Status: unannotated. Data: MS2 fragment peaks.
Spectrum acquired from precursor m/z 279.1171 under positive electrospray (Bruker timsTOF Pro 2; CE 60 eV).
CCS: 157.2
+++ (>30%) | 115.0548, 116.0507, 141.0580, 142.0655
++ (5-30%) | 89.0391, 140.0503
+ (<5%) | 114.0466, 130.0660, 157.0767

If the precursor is [M+H]+, then M = 279.1171 - 1.0073 = 278.1098 Da.
Mass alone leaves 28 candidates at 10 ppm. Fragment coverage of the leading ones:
C9H13F3N6O -1.7 ppm, 80%
C12H12F2N6 +2.4 ppm, 100%
C14H18N2O2S +3.3 ppm, 100%
C7H15FN8OS +8.9 ppm, 100%
C9H16F2N6S -9.7 ppm, 68%
No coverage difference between C14H18N2O2S and C12H12F2N6 was observed; formula = C14H18N2O2S (+3.3 ppm, RDBE 7).
Sub-formulas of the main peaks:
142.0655 C10H8N+, loss of C4H11NO2S
141.0580 C10H7N+, loss of C4H12NO2S
140.0503 C10H6N+, loss of C4H13NO2S
Hence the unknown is CCCS(=O)(=O)N(C)Cc1cccc2cccnc12, corresponding to C14H18N2O2S.
